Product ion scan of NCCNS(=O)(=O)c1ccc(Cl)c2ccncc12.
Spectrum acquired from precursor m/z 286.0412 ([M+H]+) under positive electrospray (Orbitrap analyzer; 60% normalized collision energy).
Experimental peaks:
tall, > 30 %: 180.0214 162.0107 163.0186 127.0417 44.0496 190.0169 178.0058
medium, 5–30 %: 150.0107 164.0264 242.9994 166.0058 56.0496 104.0495 154.0401 227.9885
short, ≤ 5 %: 211.9937 194.9907 144.0446 128.0497
